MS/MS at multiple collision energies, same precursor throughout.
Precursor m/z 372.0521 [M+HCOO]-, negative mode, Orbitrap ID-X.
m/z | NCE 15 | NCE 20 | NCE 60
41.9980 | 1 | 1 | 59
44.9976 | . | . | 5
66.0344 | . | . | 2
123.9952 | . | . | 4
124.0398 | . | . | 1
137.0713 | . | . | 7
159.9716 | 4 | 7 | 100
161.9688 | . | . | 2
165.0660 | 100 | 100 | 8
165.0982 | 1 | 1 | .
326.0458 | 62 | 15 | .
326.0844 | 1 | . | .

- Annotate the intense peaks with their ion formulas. 326.0458 C14H14Cl2N3O2-; 41.9980 CNO-
- Which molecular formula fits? C14H15Cl2N3O2
- Which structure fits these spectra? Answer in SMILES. Clc1cc(NC(=O)NCC(O)c2cccn2C)ccc1Cl
